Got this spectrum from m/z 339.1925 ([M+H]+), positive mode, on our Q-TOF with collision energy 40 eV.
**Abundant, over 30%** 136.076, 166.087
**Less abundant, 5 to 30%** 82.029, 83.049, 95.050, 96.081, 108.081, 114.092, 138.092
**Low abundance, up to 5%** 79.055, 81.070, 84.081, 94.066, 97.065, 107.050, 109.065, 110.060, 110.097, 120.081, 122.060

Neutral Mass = 338.1842
Fragments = 166.087 C9H12NO2+, 136.076 C8H10NO+, 82.029 C4H4NO+
Formula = C17H26N2O5
Name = {3-methoxy-1-[4-(3-methyl-1,2-oxazol-5-yl)oxane-4-carbonyl]piperidin-3-yl}methanol
Smiles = C1CCN(C(=O)C2(c3cc(C)no3)CCOCC2)CC1(CO)OC
